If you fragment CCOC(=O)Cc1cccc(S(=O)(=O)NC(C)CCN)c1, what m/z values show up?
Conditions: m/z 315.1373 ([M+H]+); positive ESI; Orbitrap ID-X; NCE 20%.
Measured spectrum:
above 30% of base peak: [315.137, 270.079]
5-30%: [298.111, 256.063, 72.080]
